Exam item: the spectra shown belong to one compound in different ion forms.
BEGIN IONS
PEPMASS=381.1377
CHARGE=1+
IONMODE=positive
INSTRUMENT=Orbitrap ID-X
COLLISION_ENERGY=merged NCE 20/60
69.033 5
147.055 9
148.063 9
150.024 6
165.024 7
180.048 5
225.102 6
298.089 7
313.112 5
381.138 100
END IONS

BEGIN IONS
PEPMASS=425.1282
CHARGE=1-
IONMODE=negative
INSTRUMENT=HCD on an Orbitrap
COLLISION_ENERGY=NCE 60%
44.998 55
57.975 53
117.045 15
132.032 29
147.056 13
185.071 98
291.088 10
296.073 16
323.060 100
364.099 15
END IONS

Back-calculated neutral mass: 380.1304 from 381.1377 as [M+H]+, 380.1300 from 425.1282 as [M+HCOO]-.
Formula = C20H20N4O2S
Fragments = from the [M+HCOO]- precursor, 323.060 C16H11N4O2S-
Smiles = COc1ccc(N(C)c2nnc(-c3ccc(NC(=O)C4CC4)cc3)s2)cc1
